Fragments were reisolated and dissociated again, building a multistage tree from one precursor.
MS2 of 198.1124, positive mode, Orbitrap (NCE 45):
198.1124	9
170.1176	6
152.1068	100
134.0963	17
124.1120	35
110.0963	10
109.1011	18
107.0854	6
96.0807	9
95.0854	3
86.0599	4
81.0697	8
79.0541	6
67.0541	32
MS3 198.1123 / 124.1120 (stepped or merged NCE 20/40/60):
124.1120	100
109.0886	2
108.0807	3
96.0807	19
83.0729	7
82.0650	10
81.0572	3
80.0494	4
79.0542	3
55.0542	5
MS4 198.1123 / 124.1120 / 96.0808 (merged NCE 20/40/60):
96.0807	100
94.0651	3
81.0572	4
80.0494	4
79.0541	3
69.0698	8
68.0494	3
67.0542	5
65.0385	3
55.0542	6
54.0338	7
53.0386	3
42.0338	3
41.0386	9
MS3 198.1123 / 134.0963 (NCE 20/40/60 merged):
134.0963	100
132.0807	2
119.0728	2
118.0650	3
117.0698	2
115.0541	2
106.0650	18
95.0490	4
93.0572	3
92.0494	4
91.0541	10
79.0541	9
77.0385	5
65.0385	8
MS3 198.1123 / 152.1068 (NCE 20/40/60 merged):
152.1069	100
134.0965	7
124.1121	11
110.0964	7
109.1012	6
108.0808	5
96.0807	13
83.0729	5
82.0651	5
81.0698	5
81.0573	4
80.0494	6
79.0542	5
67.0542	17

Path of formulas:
C10H16NO3+, minus C2H2O3 gives C8H14N+, minus C2H4 gives C6H10N+
C10H16NO3+, minus CH4O3 gives C9H12N+
C10H16NO3+, minus CH2O2 gives C9H14NO+
Which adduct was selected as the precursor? [M+H]+. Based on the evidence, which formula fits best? C10H15NO3. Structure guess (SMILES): O=C1CCCCC2(C(=O)O)CCCN12.
